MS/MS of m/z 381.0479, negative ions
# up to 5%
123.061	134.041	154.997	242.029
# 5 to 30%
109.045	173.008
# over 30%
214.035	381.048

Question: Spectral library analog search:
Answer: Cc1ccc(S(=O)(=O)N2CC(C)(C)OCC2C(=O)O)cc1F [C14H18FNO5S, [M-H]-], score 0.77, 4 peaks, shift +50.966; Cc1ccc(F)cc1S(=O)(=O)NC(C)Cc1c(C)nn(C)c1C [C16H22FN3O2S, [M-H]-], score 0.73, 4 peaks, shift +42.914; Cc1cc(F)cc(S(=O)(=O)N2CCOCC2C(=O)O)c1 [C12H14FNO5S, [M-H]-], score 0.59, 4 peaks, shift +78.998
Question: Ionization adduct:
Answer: [M-H]-
Question: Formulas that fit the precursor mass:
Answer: C16H18Cl2F2O4 (+0.4 ppm), C17H16ClFN2O3S (-0.6 ppm), C22H10N2O5 (-9.9 ppm); 200 CHNOPSFCl formulas within 10 ppm
Question: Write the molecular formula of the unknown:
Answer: C17H16ClFN2O3S
Question: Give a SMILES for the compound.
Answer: Cc1cc(F)ccc1S(=O)(=O)NC1CCN(c2ccccc2Cl)C1=O
Question: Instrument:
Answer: Bruker timsTOF Pro 2
Question: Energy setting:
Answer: stepped 20/40/60 eV
Question: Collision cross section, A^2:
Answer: 184.3
